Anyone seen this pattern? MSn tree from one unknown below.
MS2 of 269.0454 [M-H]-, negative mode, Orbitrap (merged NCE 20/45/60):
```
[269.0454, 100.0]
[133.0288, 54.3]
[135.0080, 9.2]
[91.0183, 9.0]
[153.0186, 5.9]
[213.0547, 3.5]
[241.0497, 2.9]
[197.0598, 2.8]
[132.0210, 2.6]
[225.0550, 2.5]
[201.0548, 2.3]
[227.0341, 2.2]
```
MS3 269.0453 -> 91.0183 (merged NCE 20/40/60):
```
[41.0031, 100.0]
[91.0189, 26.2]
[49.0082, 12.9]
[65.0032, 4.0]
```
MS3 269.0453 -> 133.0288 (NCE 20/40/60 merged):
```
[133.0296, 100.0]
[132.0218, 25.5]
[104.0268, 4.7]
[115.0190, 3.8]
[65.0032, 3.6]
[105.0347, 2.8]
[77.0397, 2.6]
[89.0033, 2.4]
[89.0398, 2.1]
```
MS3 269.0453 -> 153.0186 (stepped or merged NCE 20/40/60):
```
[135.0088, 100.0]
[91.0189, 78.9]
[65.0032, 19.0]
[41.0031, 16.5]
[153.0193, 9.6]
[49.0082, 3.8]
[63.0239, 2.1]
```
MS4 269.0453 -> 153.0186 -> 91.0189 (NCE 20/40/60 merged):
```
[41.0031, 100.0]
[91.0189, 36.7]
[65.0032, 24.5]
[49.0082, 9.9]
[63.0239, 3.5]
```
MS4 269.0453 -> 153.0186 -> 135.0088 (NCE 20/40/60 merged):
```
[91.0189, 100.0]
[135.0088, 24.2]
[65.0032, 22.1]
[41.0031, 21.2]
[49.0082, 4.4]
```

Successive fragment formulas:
C15H9O5- -(C9H6O4)-> C6H3O-
C15H9O5- -(C7H4O3)-> C8H5O2-
Q: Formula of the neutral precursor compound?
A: C15H10O5
Q: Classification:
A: Aurone flavonoids
Q: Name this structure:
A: Sulfuretin
Q: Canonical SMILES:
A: O=C1C(=Cc2ccc(O)c(O)c2)Oc2cc(O)ccc21
